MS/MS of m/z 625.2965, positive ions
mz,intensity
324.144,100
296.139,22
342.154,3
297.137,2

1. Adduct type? [2M+Na]+
2. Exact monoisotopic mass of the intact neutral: 301.1539
3. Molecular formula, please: C15H19N5O2
4. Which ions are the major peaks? 324.144 C15H19N5NaO2+
5. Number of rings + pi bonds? 9
6. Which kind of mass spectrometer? Bruker timsTOF Pro 2
7. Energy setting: stepped 20/40/60 eV
8. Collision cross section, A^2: 238.7
